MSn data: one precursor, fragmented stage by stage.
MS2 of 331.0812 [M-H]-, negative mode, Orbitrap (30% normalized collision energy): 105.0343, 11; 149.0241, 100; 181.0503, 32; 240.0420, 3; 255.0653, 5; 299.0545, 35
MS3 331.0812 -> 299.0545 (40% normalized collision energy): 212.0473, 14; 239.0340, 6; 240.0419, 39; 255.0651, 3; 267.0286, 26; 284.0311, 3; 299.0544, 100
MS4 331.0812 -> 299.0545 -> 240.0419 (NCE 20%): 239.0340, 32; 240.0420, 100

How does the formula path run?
C17H15O7- -(CH4O)-> C16H11O6- -(C2H3O2)-> C14H8O4-
What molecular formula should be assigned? C17H16O7. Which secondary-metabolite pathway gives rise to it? Polyketides; Aromatic polyketides. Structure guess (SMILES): C(=O)(OC)c1cc(O)cc(OC)c1C(=O)c1c(O)cc(C)cc1O. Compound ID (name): Sulochrin.
